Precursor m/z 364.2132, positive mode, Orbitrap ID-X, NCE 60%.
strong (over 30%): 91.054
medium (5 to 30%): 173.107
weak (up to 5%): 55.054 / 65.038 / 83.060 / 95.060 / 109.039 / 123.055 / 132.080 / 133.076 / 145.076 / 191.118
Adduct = [M+H]+
Formula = C21H25N5O
Fragments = 173.107 C11H13N2+, 123.055 C6H7N2O+, 91.054 C7H7+
Diagnostic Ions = 91.054 = benzyl/tropylium
Smiles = Cn1cc(C(=O)Nc2cnn(Cc3ccccc3)c2)c(C2CCCCC2)n1
